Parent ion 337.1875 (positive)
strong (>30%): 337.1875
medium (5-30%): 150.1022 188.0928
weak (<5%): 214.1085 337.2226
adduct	[M+H]+
candidate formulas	C14H26F2N4OS (+2.0 ppm), C17H20N8 (-2.6 ppm), C11H25ClN8O2 (+3.9 ppm), C18H31Cl2F (+4.6 ppm), C14H29FN4S2 (-4.6 ppm); 14 CHNOPSFCl formulas within 5 ppm
formula	C17H20N8
fragments	188.0928 C9H10N5+; 150.1022 C8H12N3+
smiles	Cc1cc(C)nc(N2CCN(c3ccc(-n4cccn4)nn3)CC2)n1
instrument	Orbitrap ID-X
collision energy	20% (normalized)
